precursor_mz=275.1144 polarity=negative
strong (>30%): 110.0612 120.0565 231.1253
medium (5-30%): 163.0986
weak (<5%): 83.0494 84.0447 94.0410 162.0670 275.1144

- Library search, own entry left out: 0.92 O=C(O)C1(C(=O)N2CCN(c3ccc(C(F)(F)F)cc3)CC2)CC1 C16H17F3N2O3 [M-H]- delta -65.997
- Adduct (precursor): [M-H]-
- Anyone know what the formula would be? C13H16N4O3
- Formula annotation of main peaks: 231.1253 C12H15N4O-; 163.0986 C8H11N4-; 162.0670 C8H8N3O-; 120.0565 C6H6N3-; 110.0612 C6H8NO-
- Groups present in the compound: carboxylic acid; amide; piperazine
- Compound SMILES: O=C(O)C1(C(=O)N2CCN(c3cccnn3)CC2)CC1
- Which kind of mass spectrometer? Bruker timsTOF Pro 2
- Which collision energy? 20 eV
- CCS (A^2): 167.4
